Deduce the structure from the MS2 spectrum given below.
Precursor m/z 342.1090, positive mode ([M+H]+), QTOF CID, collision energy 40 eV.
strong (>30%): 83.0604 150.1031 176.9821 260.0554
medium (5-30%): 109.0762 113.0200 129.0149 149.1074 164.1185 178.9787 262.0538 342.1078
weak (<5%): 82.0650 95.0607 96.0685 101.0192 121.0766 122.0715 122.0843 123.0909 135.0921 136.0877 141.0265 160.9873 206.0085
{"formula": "C15H17F2N3O2S", "name": "1-(2,4-difluorobenzenesulfonyl)-2-(1-methyl-1H-pyrazol-5-yl)piperidine", "smiles": "C1CCCC(c2ccnn2C)N1S(=O)(=O)c1ccc(F)cc1F"}
